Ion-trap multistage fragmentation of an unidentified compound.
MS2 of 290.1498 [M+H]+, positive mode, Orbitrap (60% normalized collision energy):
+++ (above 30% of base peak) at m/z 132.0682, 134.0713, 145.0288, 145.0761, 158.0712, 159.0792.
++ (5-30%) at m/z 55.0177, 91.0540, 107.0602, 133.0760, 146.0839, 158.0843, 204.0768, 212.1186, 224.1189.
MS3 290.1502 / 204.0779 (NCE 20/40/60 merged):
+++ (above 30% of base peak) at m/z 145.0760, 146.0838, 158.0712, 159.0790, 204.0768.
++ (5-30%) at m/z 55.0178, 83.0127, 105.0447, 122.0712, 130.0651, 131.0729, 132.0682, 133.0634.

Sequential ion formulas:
C15H20N3O3+, minus C5H10O gives C10H10N3O2+
1. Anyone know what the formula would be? C15H19N3O3
2. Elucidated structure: COC1C2CC3CN(c4ncc(C)cc4[N+](=O)[O-])C1C3C2
